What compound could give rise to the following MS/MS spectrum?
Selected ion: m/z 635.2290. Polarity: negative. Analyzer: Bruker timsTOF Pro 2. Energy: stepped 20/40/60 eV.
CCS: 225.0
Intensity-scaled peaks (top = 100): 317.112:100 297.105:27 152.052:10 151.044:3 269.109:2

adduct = [2M-H]-
formula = C17H16F2N2O2
smiles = O=C(NCCc1c(F)cc(O)cc1F)C1CC1c1cccnc1
